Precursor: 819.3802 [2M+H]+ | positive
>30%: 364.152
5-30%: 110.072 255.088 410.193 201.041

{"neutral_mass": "409.1862", "formula": "C20H23N7O3", "precursor_ion": "C40H47N14O6+", "smiles": "CCOC(=O)c1cnn2c(C(=O)N3CCC(N(C)c4cccnn4)CC3)ccnc12", "instrument": "Bruker timsTOF Pro 2", "collision_energy": "60 eV", "ccs": "271.3"}
